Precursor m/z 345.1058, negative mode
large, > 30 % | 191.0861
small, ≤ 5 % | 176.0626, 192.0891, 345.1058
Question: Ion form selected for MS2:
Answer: [M-H]-
Question: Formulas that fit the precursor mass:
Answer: C13H22N4O3S2 (-0.7 ppm), C24H14N2O (+7.1 ppm), C16H24ClO4P (+8.7 ppm); 89 CHNOPSFCl formulas within 10 ppm
Question: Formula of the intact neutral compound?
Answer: C13H22N4O3S2
Question: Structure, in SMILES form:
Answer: CC(NC(=O)NC1CCCCC1NS(C)(=O)=O)c1nccs1
Question: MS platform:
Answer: Bruker timsTOF Pro 2
Question: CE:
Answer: 20/40/60 eV combined
Question: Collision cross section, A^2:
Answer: 180.0
